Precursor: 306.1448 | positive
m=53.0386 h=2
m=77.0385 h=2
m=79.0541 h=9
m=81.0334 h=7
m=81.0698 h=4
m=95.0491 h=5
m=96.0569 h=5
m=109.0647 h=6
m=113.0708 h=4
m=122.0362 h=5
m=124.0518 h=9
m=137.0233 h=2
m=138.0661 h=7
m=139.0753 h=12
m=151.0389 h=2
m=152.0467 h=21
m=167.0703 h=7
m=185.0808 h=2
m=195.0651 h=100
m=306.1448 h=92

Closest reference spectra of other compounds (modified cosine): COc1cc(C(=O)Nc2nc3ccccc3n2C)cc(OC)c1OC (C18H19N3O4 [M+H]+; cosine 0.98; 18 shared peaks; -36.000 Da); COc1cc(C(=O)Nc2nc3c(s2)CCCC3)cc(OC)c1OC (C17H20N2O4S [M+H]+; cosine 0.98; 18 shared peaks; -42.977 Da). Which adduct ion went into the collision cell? [M+H]+. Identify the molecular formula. C15H19N3O4. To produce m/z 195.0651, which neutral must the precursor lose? C5H9N3. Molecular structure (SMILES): COc1cc(C(=O)Nc2cc(C)nn2C)cc(OC)c1OC. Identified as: N-(1,3-dimethyl-1H-pyrazol-5-yl)-3,4,5-trimethoxybenzamide. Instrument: Orbitrap ID-X. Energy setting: merged NCE 20/30/60.
